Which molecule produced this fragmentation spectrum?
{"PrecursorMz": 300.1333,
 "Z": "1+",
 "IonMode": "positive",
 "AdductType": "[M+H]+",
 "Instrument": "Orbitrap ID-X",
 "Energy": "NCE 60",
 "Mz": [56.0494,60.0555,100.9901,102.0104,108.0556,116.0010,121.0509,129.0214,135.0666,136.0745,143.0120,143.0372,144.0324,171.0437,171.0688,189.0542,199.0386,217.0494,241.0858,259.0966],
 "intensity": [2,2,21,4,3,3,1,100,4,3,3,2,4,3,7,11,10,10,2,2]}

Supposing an [M+H]+ ion, M works out to 300.1333 - 1.0073 = 299.1260 Da.
Formula: C11H18ClN7O, -0.4 ppm, RDBE 6 (one of 16 candidates at 5 ppm).
Main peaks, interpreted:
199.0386 C7H8ClN4O+, loss of C4H11N3
136.0745 C6H8N4+, loss of C5H11ClN3O
135.0666 C6H7N4+, loss of C5H12ClN3O
Rough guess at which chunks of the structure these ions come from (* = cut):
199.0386 *C(=O)c1nc(Cl)c(N(*)CC)nc1N
Answer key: EIPA (C11H18ClN7O); SMILES N(CC)(c1nc(N)c(C(=O)N=C(N)N)nc1Cl)C(C)C
Chemical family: Diazines / Pyrazines
